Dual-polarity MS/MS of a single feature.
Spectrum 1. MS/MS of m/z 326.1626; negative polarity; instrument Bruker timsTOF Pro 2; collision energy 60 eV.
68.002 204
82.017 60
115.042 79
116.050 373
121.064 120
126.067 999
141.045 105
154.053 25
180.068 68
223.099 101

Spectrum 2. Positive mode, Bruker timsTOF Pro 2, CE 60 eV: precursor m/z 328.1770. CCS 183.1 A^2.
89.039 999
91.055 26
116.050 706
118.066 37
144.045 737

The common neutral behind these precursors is 327.1699 from 326.1626 as [M-H]-; 327.1697 from 328.1770 as [M+H]+.
{"formula": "C17H21N5O2", "fragments": "from the [M-H]- precursor, 223.099 C13H11N4-; 141.045 C9H5N2-; 126.067 C5H8N3O-; 116.050 C8H6N-; 68.002 C2N2O-", "smiles": "CN(C)Cc1nc(C(C)(C)NC(=O)c2cc3ccccc3[nH]2)no1"}
